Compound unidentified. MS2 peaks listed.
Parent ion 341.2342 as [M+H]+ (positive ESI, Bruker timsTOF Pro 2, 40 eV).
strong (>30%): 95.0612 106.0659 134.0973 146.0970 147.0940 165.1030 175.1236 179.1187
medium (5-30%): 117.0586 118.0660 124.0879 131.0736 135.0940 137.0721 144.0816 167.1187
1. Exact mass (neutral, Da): 340.2263
2. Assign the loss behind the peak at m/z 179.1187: C10H14N2
3. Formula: C20H28N4O
4. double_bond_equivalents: 9
5. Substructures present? secondary amine; pyridine; pyrazole
6. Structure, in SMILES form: c1(C2(CNCC3CCCOC3c3ccnn3C)CCC2)ccccn1
